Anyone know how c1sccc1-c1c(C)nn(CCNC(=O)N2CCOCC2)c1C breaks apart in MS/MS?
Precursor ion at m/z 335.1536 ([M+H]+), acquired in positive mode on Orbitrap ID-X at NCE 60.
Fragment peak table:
Major, over 30%:
70.0286 157.0970 205.0794 248.0852
Moderate, 5 to 30%:
110.9897 114.0548 150.9960 164.0527 179.0637 207.0586
Minor, up to 5%:
88.0755 262.0641
